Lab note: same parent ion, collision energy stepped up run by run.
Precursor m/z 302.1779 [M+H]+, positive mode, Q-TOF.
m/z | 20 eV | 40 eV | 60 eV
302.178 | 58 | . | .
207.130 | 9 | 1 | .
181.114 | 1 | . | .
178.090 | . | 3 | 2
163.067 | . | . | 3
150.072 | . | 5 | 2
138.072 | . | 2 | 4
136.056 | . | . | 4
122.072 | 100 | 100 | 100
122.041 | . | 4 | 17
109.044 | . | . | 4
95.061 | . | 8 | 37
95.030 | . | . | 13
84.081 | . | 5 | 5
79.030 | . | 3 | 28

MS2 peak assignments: 122.072 C6H8N3+; 122.041 C7H5FN+; 95.061 C5H7N2+; 95.030 C6H4F+; 79.030 C4H3N2+. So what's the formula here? C16H20FN5. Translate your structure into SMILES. c1nccnc1NCCN1CCN(c2ccc(F)cc2)CC1. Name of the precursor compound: N-{2-[4-(4-fluorophenyl)piperazin-1-yl]ethyl}pyrazin-2-amine.
